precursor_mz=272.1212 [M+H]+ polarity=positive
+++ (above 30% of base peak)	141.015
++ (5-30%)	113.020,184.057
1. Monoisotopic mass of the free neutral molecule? 271.1132
2. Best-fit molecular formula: C12H15F2N3O2
3. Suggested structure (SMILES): CCNC(=O)NCCNC(=O)c1ccc(F)cc1F
4. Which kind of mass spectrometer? Bruker timsTOF Pro 2
5. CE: 40 eV
6. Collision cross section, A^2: 158.5
